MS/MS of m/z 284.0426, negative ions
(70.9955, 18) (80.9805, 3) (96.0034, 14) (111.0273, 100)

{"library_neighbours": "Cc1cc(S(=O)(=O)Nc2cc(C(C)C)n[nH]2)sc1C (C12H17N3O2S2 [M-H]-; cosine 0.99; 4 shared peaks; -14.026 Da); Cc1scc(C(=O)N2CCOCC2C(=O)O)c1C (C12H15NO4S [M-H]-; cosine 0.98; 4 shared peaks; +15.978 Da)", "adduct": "[M-H]-", "candidate_formulas": "C12H15NO3S2 (+1.9 ppm), C9H13F2NO5S (+5.7 ppm), C12H10ClF2N3O (+6.4 ppm), C11H18Cl2FNS (-7.8 ppm), C10H4FN9O (-8.4 ppm); 36 CHNOPSFCl formulas within 10 ppm", "formula": "C12H15NO3S2", "name": "3-(4,5-dimethylthiophene-2-amido)thiolane-3-carboxylic acid", "smiles": "Cc1cc(C(=O)NC2(C(=O)O)CCSC2)sc1C", "instrument": "Bruker timsTOF Pro 2", "collision_energy": "60 eV", "ccs": "171.1"}
